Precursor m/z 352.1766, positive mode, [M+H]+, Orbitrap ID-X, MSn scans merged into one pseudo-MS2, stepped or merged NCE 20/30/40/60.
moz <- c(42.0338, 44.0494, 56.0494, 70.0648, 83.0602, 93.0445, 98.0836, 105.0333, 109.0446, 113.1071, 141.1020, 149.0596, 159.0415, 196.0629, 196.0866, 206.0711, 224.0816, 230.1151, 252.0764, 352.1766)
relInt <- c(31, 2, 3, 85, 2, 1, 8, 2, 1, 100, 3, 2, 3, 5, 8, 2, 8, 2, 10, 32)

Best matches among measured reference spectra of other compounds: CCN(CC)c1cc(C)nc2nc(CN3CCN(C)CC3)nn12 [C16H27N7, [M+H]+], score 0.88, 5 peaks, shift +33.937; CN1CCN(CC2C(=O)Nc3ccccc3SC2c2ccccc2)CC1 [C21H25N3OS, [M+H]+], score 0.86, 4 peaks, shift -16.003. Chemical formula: C19H21N5O2. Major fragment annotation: 113.1071 C6H13N2+; 70.0648 C4H8N+; 42.0338 C2H4N+. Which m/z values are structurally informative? 105.0333 = benzoyl. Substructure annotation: amide; lactam; tertiary amine; benzene ring; pyridine; piperazine. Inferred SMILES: CN1CCN(CC(=O)N2c3ccccc3C(=O)Nc3cccnc32)CC1. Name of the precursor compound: pirenzepine.
